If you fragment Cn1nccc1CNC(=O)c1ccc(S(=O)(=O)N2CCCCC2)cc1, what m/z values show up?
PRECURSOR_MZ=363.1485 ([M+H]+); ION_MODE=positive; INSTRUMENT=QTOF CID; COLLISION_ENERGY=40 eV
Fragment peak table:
83.0611 8
84.0814 52
95.0610 100
188.1074 12
214.0980 6
215.1058 20
252.0697 10
363.1498 5
